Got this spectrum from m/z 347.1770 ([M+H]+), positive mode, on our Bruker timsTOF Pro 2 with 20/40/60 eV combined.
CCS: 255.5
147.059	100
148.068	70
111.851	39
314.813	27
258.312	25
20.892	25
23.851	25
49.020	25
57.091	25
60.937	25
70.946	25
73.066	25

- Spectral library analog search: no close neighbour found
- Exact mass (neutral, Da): 346.1693
- Possible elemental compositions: C19H23FN2O3 (+1.3 ppm), C19H26N2O2S (-5.1 ppm), C15H29ClF2O4 (-7.3 ppm), C16H24F6O (-9.9 ppm); 55 CHNOPSFCl formulas within 10 ppm
- Elemental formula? C19H23FN2O3
- What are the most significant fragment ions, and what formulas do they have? 148.068 C10H9F+; 147.059 C10H8F+; 73.066 C4H9O+
- Proposed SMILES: C1COCCC1(NC(=O)c1ccc(C)n1C)c1cccc(OC)c1F
